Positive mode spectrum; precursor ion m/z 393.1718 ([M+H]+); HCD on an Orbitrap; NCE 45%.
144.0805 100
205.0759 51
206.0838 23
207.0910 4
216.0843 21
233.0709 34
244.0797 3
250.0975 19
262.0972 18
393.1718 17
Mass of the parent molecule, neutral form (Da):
392.1637
Formula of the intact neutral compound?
C25H20N4O
Deduced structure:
O=C(NCCc1c[nH]c2ccccc12)c1cc(-c2ccncc2)nc2ccccc12
